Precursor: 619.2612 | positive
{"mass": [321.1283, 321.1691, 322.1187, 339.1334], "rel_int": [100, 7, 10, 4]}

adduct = [2M+Na]+
neutral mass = 298.1351
formula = C14H22N2O3S
rdbe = 5
instrument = Bruker timsTOF Pro 2
collision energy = stepped 20/40 eV
ccs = 254.2
